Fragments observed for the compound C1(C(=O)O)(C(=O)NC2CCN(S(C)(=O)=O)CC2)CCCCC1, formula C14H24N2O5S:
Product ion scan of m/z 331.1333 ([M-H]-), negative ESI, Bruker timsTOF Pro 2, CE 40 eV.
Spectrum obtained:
# mz,height,Ion
78.987,35,CH3O2S-
93.997,9,CH4NO2S-
125.098,26,
126.094,19,C7H12NO-
177.070,12,C6H13N2O2S-
180.139,76,C11H18NO-
209.166,100,C12H21N2O-
287.144,11,C13H23N2O3S-
CCS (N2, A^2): 174.5
